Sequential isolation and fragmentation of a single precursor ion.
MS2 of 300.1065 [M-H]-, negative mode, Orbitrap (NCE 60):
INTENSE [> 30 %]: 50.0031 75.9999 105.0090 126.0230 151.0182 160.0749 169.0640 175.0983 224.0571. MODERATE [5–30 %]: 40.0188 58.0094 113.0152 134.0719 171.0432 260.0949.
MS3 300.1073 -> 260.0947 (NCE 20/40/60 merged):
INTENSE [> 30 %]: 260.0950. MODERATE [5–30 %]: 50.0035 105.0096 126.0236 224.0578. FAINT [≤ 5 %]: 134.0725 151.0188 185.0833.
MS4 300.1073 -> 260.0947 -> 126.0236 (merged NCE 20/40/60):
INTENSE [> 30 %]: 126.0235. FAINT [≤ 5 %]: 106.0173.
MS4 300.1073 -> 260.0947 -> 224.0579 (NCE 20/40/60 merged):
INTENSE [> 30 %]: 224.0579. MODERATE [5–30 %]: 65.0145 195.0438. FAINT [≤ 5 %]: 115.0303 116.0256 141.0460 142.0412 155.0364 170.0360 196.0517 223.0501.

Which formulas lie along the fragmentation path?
C12H13F3N5O- -(F2H2)-> C12H11FN5O- -(CH5F)-> C11H6N5O-
So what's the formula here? C12H14F3N5O. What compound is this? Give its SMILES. Cc1nn(C)c(C)c1-c1cc(C(=O)NCC(F)(F)F)[nH]n1.
